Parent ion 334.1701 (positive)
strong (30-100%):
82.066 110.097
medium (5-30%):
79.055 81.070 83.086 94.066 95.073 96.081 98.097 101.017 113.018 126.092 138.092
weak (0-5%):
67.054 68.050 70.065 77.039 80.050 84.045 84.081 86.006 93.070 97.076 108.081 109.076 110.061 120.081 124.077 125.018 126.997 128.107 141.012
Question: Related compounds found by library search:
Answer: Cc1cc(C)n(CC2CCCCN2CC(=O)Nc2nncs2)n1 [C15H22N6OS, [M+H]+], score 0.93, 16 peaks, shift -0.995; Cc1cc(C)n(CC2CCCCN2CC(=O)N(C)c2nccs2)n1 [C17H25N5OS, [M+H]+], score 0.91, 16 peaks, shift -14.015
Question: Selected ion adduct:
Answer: [M+H]+
Question: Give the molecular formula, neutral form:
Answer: C16H23N5OS
Question: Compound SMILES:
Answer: Cc1cc(C)n(CC2CCCCN2CC(=O)Nc2nccs2)n1
Question: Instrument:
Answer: Bruker timsTOF Pro 2
Question: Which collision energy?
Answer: 60 eV
Question: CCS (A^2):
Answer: 178.5
